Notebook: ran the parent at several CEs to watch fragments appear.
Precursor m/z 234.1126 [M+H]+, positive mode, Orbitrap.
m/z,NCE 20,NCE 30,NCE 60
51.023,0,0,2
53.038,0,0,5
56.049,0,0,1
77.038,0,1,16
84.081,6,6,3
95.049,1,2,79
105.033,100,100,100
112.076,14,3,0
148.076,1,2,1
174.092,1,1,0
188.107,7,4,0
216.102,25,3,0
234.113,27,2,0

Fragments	216.102 C13H14NO2+, 112.076 C6H10NO+, 105.033 C7H5O+, 95.049 C6H7O+, 77.038 C6H5+
Formula	C13H15NO3
Smiles	O=C(O)C1CCCN(C(=O)c2ccccc2)C1
